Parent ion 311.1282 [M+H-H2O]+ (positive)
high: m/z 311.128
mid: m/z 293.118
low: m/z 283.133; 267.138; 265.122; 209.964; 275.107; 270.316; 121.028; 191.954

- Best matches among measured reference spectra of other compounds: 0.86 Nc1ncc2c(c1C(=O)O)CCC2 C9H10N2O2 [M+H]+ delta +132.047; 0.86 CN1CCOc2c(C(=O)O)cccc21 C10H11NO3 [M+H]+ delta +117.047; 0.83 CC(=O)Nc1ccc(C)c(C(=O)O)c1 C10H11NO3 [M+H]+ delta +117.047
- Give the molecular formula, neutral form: C19H20O5
- Which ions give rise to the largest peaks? 293.118 C19H17O3+
- Classification: Benzenoids / Tetralins
- Top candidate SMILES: CC1CC(=O)C2=C(CCC3(O)C2C(=O)c2cccc(O)c2C3O)C1
- Library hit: Panglimycin C
- MS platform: Orbitrap ID-X
- CE: NCE 20
